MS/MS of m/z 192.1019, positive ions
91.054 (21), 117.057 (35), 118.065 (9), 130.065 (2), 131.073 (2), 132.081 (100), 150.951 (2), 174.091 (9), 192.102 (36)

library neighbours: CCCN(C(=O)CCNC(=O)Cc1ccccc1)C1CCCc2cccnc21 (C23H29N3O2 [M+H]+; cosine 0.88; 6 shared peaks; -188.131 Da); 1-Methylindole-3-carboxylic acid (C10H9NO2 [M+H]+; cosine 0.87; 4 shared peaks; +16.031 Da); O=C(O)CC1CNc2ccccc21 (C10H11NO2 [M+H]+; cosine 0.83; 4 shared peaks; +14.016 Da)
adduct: [M+H]+
formula: C11H13NO2
neutral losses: H2O (water) to 174.091, C2H4O2 (acetic acid) to 132.081
diagnostic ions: 91.054 = benzyl/tropylium
smiles: CN1CC(CC(=O)O)c2ccccc21
name: 2-(1-methyl-2,3-dihydro-1H-indol-3-yl)acetic acid
instrument: Orbitrap ID-X
collision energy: NCE 20/30/60 merged
